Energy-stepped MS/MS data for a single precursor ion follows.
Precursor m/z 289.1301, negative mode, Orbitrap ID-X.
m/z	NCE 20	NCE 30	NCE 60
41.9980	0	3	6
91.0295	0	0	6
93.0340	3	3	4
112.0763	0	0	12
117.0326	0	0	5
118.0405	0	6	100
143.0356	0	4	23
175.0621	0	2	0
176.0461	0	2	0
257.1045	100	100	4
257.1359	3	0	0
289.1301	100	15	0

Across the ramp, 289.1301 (C14H17N4O3-) is the base peak at the low end and 118.0405 (C6H4N3-) at the high end.
1. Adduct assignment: [M-H]-
2. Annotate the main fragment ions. 257.1045 C13H13N4O2-, 143.0356 C7H3N4-, 118.0405 C6H4N3-, 112.0763 C6H10NO-
3. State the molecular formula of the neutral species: C14H18N4O3
4. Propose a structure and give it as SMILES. COC(=O)C(C)(C)CCNC(=O)c1ccnc2nc[nH]c12
